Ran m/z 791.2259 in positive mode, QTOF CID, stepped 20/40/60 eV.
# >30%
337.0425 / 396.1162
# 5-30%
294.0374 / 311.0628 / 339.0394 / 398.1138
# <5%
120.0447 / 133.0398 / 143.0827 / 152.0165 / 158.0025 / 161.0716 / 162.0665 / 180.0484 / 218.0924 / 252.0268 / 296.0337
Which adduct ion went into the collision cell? [2M+H]+
Determine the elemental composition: C16H21N5O3S2
Calculated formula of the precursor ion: C32H43N10O6S4+
Formula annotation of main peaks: 337.0425 C13H13N4O3S2+
Identify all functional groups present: amide, imide, aniline nitrogen, urea, thioether, benzene ring
Structure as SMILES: CCOc1ccccc1Nc1nnc(SCC(=O)NC(=O)NC(C)C)s1
